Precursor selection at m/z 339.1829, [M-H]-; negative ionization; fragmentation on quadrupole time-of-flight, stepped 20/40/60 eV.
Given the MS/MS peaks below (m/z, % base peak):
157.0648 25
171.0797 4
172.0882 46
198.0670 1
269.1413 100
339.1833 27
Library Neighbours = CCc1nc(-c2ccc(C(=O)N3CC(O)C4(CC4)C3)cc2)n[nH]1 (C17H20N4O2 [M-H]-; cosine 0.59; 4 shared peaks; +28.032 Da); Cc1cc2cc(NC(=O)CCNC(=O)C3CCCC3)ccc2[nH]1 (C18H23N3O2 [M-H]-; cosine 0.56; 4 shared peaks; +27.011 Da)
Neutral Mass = 340.1899
Candidate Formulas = C19H24N4O2 (+0.7 ppm), C12H29N4O5P (+7.7 ppm), C15H20N10 (+8.6 ppm); 37 CHNOPSFCl formulas within 10 ppm
Formula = C19H24N4O2
Fragments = 269.1413 C15H17N4O-, 172.0882 C10H10N3-, 157.0648 C11H9O-
Smiles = c1(-c2ccc(NC(=O)C3CCCN3C(=O)CCC)cc2)ncc(C)[nH]1
